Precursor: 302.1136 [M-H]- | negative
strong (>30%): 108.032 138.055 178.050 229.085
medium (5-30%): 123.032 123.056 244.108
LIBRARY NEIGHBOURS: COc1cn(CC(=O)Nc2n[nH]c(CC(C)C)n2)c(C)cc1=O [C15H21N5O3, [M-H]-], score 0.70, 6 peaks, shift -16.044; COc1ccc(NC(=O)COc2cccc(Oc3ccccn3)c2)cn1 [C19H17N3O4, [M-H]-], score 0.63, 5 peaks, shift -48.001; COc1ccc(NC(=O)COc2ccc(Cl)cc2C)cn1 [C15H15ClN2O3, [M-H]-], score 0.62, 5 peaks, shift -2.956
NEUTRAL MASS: 303.1219
FORMULA: C15H17N3O4
SMILES: COc1ccc(NC(=O)Cn2cc(OC)c(=O)cc2C)cn1
INSTRUMENT: Orbitrap ID-X
COLLISION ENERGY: 30% (normalized)
